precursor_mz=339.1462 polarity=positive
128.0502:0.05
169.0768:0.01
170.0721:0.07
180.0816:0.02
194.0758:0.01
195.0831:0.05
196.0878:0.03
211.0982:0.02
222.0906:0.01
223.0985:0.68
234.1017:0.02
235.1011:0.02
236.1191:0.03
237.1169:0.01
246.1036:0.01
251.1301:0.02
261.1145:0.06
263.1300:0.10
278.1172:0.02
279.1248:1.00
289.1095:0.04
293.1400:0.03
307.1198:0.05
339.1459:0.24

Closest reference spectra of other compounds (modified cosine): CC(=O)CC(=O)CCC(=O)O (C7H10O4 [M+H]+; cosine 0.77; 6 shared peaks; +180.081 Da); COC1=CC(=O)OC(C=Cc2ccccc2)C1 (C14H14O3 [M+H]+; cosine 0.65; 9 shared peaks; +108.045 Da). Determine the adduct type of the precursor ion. [M+H]+. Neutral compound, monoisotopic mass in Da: 338.1379. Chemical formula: C18H18N4O3. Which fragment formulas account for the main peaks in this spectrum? 307.1198 C17H15N4O2+; 293.1400 C17H17N4O+; 289.1095 C17H13N4O+; 279.1248 C16H15N4O+; 263.1300 C16H15N4+; 261.1145 C16H13N4+; 223.0985 C13H11N4+. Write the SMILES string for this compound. COC1(C(=O)O)CCN(c2cc(-c3ccccc3)nc3ccnn23)C1. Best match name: 3-methoxy-1-{5-phenylpyrazolo[1,5-a]pyrimidin-7-yl}pyrrolidine-3-carboxylic acid. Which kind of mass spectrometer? Bruker timsTOF Pro 2. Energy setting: 40 eV.
